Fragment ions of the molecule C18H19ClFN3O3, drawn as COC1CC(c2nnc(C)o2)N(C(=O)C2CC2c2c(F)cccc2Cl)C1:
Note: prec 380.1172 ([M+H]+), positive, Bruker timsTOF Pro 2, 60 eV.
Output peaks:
# +++ (over 30%)
133.046 [C9H6F+] 134.053 [C9H7F+] 143.007 [C7H5ClF+]
# ++ (5 to 30%)
100.076 [C5H10NO+] 149.016 162.049 169.022 [C9H7ClF+]
# + (up to 5%)
68.051 [C4H6N+] 197.017 [C10H7ClFO+]
Collision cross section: 183.1
